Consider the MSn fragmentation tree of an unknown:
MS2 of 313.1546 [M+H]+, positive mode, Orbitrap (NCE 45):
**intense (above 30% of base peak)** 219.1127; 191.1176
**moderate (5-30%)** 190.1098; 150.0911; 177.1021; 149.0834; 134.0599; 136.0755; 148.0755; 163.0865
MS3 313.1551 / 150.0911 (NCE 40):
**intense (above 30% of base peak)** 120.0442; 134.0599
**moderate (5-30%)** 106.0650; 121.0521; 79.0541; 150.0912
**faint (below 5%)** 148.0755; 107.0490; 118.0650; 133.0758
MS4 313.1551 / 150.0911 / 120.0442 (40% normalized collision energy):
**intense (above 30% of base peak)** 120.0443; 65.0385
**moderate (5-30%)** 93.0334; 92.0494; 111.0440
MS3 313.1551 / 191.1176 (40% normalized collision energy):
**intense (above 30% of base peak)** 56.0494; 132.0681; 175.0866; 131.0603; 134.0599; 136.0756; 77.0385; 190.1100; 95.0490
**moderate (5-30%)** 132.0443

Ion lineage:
C18H21N2O3+, minus C9H9NO2 gives C9H12NO+, minus C2H6 gives C7H6NO+
C18H21N2O3+, minus C7H6O2 gives C11H15N2O+
Best-fit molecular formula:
C18H20N2O3
Proposed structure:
COc1ccccc1N1CCN(C(=O)Oc2ccccc2)CC1
